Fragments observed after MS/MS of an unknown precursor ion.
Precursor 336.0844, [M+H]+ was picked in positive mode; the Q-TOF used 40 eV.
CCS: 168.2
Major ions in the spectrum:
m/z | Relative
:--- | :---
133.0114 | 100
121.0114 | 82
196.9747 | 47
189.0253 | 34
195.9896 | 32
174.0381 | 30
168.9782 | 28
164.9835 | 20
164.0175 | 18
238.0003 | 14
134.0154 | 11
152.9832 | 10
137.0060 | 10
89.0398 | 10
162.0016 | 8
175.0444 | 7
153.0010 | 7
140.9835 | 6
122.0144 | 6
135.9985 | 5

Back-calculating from [M+H]+, 336.0844 - 1.0073 yields a neutral mass of 335.0771 Da.
A 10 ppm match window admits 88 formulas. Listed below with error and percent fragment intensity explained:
C12H18FN3O3S2 -0.7 ppm, 77%
C10H12F3N7OS -1.5 ppm, 75%
C13H22NO3PS2 -2.2 ppm, 68%
C15H17N3O2S2 +2.7 ppm, 86%
C12H16ClF2N5S -3.5 ppm, 68%
C15H17N3O2S2 was retained as the molecular formula: +2.7 ppm, RDBE 9, best fragment agreement.
Which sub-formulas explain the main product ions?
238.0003 C10H8NO2S2+, loss of C5H10N2
195.9896 C8H6NOS2+, loss of C7H12N2O
174.0381 C10H8NS+, loss of C5H10N2O2S
On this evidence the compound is N-(1-cyanopropan-2-yl)-N,2-dimethyl-5-phenyl-1,3-thiazole-4-sulfonamide (C15H17N3O2S2), SMILES Cc1nc(S(=O)(=O)N(C)C(C)CC#N)c(-c2ccccc2)s1.
